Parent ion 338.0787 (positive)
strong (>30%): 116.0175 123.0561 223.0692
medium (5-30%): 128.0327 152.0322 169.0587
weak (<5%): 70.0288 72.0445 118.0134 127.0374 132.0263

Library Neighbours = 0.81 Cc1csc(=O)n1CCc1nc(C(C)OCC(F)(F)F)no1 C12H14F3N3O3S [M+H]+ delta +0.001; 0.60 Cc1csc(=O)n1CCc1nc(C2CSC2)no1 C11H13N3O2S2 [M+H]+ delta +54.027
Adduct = [M+H]+
Formula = C12H14F3N3O3S
Fragments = 223.0692 C8H10F3N2O2+; 169.0587 C5H8F3N2O+; 127.0374 C4H6F3O+
Groups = thiazole; trifluoromethyl
Smiles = Cc1csc(=O)n1CCc1nc(CCOCC(F)(F)F)no1
Name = 4-methyl-3-(2-{3-[2-(2,2,2-trifluoroethoxy)ethyl]-1,2,4-oxadiazol-5-yl}ethyl)-2,3-dihydro-1,3-thiazol-2-one
Instrument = Bruker timsTOF Pro 2
Collision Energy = 40 eV
Ccs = 163.1
